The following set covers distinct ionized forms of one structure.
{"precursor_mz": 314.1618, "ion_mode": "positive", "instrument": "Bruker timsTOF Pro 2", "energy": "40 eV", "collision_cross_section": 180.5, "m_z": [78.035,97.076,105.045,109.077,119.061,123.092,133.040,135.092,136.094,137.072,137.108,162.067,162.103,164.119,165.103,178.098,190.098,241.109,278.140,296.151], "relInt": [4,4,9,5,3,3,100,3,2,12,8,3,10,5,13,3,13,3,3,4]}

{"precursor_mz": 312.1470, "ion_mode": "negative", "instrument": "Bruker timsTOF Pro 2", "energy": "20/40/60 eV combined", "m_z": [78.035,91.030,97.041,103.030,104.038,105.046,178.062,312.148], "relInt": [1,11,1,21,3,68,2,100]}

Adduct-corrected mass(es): 313.1545 from 314.1618 as [M+H]+, 313.1543 from 312.1470 as [M-H]-.
FORMULA	C16H19N5O2
FRAGMENTS	from the [M+H]+ precursor, 190.098 C10H12N3O+; 165.103 C9H13N2O+; 162.103 C9H12N3+; 137.072 C7H9N2O+; 133.040 C7H5N2O+
SMILES	CCn1ccnc1C1OCCC1NC(=O)c1cc(C#N)cn1C
NAME	4-cyano-N-[(2S,3S)-2-(1-ethyl-1H-imidazol-2-yl)oxolan-3-yl]-1-methyl-1H-pyrrole-2-carboxamide
